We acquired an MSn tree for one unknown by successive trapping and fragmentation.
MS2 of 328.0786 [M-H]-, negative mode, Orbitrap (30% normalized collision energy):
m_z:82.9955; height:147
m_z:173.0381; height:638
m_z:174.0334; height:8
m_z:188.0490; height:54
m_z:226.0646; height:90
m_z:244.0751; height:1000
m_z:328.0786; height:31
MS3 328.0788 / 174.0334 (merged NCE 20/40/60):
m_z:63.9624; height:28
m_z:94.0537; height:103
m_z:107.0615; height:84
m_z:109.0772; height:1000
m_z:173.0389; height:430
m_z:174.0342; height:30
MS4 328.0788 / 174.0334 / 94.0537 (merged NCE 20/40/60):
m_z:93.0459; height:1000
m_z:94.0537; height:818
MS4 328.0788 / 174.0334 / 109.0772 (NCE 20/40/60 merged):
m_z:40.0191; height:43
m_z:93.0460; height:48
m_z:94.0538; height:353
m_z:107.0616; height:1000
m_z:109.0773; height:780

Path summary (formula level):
C13H18N3O3S2-, minus C8H10OS gives C5H8N3O2S-, minus H2NO2S gives C5H6N2-
formula: C13H19N3O3S2
smiles: Cc1nn(C)c(C)c1S(=O)(=O)NCC(C)(O)c1cccs1
